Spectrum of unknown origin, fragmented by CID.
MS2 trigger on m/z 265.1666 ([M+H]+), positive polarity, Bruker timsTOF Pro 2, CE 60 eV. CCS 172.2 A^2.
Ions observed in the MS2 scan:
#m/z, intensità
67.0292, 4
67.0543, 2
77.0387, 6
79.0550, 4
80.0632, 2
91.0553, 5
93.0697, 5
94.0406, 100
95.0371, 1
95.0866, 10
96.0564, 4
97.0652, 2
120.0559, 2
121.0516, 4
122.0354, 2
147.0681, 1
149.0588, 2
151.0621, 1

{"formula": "C13H20N4O2", "smiles": "COC1(C)CC(NC(=O)c2nccnc2N)C1(C)C"}
